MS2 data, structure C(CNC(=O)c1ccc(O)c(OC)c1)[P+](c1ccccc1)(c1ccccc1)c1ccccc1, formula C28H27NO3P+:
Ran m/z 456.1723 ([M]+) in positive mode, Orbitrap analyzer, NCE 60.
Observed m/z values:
Abundant, 30-100%: 289.1147 [C20H18P+]
Less abundant, 5-30%: 151.0390 [C8H7O3+] 179.0579 [C9H9NO3+] 194.0813 [C10H12NO3+]
